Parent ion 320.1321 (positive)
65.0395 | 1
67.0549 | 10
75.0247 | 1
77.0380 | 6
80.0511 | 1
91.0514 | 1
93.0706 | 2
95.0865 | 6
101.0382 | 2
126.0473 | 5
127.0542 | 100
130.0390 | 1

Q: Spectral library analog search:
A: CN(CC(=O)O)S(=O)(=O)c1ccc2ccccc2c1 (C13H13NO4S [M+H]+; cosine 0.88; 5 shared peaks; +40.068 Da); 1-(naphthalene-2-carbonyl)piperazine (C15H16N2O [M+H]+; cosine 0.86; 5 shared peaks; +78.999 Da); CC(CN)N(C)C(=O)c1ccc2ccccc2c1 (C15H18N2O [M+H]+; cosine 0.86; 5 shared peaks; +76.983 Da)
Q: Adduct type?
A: [M+H]+
Q: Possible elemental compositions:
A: C12H24F3NOS2 (-1.0 ppm), C14H22FNO4S (-1.7 ppm), C17H21NO3S (+1.9 ppm); 42 CHNOPSFCl formulas within 10 ppm
Q: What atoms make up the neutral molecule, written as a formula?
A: C17H21NO3S
Q: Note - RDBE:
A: 8
Q: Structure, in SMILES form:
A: S(=O)(=O)(NCC1CCCC(O)C1)c1ccc2ccccc2c1
Q: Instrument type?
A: Bruker timsTOF Pro 2
Q: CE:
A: 60 eV
Q: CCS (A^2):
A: 177.2
